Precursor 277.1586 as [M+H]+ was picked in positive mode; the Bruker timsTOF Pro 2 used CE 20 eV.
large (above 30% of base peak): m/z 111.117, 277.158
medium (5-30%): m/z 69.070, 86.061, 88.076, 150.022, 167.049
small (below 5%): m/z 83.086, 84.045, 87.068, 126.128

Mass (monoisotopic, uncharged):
276.1508
Possible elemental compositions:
C12H21F5O (+0.2 ppm), C12H24N2O3S (+2.0 ppm), C7H19F3N6O2 (-3.0 ppm), C10H21FN6S (-7.0 ppm), C14H25ClO3 (+7.6 ppm); 13 CHNOPSFCl formulas within 10 ppm
What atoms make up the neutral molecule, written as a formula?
C12H24N2O3S
Proposed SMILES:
O=S(=O)(NCCC1CCCCC1)N1CCOCC1
